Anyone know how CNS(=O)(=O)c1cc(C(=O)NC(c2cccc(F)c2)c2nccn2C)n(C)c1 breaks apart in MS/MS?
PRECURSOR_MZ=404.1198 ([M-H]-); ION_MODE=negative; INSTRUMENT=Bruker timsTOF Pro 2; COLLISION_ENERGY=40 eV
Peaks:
m/z 173.0391, 100 C6H9N2O2S- | 120.0258, 81 C7H3FN- | 144.0122, 18 C5H6NO2S- | 215.0502, 11 | 80.0504, 10 C5H6N- | 93.9969, 9 CH4NO2S- | 100.0188, 7 C7H2N- | 64.9708, 5 HO2S- | 109.0770, 5 | 143.0037, 4 | 141.9951, 4 | 230.0722, 3.
Collision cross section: 199.0
